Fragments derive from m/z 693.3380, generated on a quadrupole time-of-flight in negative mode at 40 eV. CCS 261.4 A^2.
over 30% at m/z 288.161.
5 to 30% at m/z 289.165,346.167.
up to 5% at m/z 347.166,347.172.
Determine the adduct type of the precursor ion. [2M-H]-. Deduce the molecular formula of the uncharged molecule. C19H25NO5. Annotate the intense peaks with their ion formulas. 346.167 C19H24NO5-; 288.161 C17H22NO3-. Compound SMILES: C(=O)(O)COc1c(C)cc(C(=O)N2CCOC3CCCCC32)cc1C.
